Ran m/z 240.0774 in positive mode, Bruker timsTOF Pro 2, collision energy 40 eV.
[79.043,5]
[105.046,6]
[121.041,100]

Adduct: [M+H]+
Neutral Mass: 239.0695
Formula: C13H9N3O2
Rdbe: 11
Smiles: Oc1cccc(-c2nc(-c3ccncc3)no2)c1
